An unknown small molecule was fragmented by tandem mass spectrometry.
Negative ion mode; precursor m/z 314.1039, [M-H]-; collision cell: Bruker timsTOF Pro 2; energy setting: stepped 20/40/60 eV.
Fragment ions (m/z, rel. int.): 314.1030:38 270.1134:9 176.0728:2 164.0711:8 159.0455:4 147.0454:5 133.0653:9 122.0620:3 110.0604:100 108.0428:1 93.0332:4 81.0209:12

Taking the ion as [M-H]-, the neutral mass is 314.1039 + 1.0073 = 315.1112 Da.
Note: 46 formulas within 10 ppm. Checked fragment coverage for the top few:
C10H17N7O3S -0.6 ppm, 100%
C17H17NO5 +1.6 ppm, 100%
C14H18FNO6 -2.0 ppm, 100%
C12H18ClN5O3 +4.3 ppm, 100%
Result: C17H17NO5 (+1.6 ppm, RDBE 10). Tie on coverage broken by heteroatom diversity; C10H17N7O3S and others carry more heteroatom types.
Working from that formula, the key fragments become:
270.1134 C16H16NO3-, loss of carbon dioxide (CO2)
164.0711 C9H10NO2-, loss of C8H6O3
159.0455 C10H7O2-, loss of C7H9NO3
147.0454 C9H7O2-, loss of C8H9NO3
133.0653 C9H9O-, loss of C8H7NO4
110.0604 C6H8NO-, loss of C11H8O4
93.0332 C6H5O-, loss of C11H11NO4
Substructures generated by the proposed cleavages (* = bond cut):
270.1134 *c1cc(CNC(=O)C2COc3ccccc3C2)oc1C
159.0455 *C(=O)C1COc2ccccc2C1
133.0653 *C1COc2ccccc2C1
110.0604 *NCc1cc(*)c(C)o1
The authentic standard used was 5-{[(3,4-dihydro-2H-1-benzopyran-3-yl)formamido]methyl}-2-methylfuran-3-carboxylic acid, C17H17NO5, SMILES Cc1oc(CNC(=O)C2COc3ccccc3C2)cc1C(=O)O.
